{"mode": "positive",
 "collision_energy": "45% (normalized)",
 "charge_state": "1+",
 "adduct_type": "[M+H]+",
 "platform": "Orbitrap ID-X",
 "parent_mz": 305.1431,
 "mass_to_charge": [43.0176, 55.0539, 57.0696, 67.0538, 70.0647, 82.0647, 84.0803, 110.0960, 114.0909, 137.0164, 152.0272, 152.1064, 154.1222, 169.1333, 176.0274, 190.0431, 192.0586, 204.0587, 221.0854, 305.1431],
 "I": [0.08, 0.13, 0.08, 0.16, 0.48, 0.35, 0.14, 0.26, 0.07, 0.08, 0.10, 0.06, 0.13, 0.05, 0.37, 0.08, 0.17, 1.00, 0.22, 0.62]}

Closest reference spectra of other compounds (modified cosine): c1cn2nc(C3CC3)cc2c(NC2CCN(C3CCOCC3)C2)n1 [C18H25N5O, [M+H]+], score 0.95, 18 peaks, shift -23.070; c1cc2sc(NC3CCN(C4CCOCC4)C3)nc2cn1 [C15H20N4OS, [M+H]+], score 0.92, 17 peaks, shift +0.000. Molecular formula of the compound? C15H20N4OS. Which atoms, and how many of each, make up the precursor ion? C15H21N4OS+. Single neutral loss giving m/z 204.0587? C5H11NO. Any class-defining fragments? 70.0647 = pyrrolinium (proline/pyrrolidine immonium). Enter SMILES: c1nc(NC2CCN(C3CCOCC3)C2)c2sccc2n1.
